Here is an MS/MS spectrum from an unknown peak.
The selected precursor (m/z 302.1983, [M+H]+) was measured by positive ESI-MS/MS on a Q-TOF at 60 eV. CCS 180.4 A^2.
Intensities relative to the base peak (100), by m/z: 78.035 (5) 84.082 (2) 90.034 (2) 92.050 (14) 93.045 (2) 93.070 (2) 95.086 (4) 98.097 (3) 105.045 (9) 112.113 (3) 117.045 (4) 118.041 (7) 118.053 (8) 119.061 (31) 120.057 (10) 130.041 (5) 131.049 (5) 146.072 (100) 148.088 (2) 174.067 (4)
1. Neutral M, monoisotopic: 301.1903
2. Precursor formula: C16H24N5O+
3. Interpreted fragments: 174.067 C9H8N3O+, 146.072 C8H8N3+, 130.041 C7H4N3+, 119.061 C7H7N2+, 117.045 C7H5N2+, 95.086 C7H11+, 92.050 C6H6N+
4. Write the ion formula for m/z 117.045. C7H5N2+
5. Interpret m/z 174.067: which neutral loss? C7H16N2
6. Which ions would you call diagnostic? 84.082 = tetrahydropyridinium (piperidine type)
7. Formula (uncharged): C16H23N5O
8. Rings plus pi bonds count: 8
9. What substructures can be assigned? amide; primary amine; pyridine; piperidine; pyrazole
10. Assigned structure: Cc1cc(C(=O)N2CCCC(C)C2CN)c2cnn(C)c2n1
